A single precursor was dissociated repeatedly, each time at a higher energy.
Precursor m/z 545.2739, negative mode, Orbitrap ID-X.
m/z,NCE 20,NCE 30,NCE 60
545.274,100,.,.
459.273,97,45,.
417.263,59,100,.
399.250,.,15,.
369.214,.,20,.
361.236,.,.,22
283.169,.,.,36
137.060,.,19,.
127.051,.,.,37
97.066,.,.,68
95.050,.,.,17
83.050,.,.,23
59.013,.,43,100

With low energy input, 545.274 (C30H41O9-) is the prominent product ion; with high energy input, 59.013 (C2H3O2-) is.
Adduct	[M-H]-
Fragments	459.273 C27H39O6-, 417.263 C25H37O5-, 137.060 C8H9O2-, 97.066 C6H9O-, 95.050 C6H7O-, 83.050 C5H7O-, 59.013 C2H3O2-
Formula	C30H42O9
Class	Lipids and lipid-like molecules > Prenol lipids > Triterpenoids
Smiles	CC(=O)OC1CC(OC(C)=O)C2(C)C(CC(O)C3(C)C2CCC2(C)C(C4=CC(=O)OC4O)CC4OC423)C1(C)C
